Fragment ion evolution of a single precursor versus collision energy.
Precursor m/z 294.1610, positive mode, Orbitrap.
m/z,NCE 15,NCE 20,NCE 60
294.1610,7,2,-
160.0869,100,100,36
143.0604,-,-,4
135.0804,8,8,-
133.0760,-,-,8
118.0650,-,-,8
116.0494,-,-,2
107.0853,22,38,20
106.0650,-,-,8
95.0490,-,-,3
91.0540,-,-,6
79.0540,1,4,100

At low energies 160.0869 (C9H10N3+) dominates the spectrum; 79.0540 (C6H7+) does so at high energies.
- What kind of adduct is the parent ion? [M+H]+
- Top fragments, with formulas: 160.0869 C9H10N3+; 107.0853 C8H11+; 79.0540 C6H7+
- Formula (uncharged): C18H19N3O
- Proposed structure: O=C(Nc1[nH]ncc1-c1ccccc1)C1CC2C=CC1CC2
- Give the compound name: rac-(1R,2R,4R)-N-(4-phenyl-1H-pyrazol-5-yl)bicyclo[2.2.2]oct-5-ene-2-carboxamide
